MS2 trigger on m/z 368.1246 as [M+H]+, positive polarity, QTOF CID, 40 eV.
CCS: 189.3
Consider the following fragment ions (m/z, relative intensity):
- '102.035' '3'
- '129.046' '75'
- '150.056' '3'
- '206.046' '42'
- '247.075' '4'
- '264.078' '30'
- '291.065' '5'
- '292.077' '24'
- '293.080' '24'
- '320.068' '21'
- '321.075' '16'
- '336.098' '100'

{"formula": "C19H17N3O5", "groups": "ester, amide, methoxy, benzene ring", "smiles": "COC(=O)c1cc(OC)c(OC)cc1NC(=O)c1cnc2ccccc2n1"}
